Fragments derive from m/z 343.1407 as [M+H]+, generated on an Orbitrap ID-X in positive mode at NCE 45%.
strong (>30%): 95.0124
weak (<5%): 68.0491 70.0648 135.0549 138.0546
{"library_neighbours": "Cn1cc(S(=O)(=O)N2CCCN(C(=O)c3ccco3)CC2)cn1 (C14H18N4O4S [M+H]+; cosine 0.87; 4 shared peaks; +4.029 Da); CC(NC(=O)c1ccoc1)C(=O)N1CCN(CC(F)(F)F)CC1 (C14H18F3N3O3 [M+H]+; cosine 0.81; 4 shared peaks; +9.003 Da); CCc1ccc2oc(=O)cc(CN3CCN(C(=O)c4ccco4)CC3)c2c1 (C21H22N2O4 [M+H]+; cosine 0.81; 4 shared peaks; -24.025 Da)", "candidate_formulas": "C10H18N10O2S (-0.2 ppm), C17H18N4O4 (+1.8 ppm), C15H23N2O5P (-3.0 ppm); 31 CHNOPSFCl formulas within 5 ppm", "formula": "C17H18N4O4", "groups": "amide, piperazine, furan, pyrimidine", "smiles": "O=C(c1ccoc1)N1CCN(C(=O)c2cc(=O)[nH]c(C3CC3)n2)CC1"}
